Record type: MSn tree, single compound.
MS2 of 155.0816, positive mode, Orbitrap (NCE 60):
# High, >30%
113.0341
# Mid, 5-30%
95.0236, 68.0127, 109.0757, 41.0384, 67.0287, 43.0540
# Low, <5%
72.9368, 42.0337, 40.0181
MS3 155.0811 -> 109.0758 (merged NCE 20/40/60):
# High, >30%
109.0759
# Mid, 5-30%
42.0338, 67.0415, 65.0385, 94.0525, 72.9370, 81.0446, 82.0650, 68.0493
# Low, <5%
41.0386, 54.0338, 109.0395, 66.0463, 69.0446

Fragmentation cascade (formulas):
C7H11N2O2+ -(CH2O2)-> C6H9N2+
1. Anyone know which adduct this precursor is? [M+H]+
2. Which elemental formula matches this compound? C7H10N2O2
3. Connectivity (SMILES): c1(C(=O)O)cn(C(C)C)cn1
4. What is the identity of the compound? 1-isopropyl-1H-imidazole-4-carboxylic acid
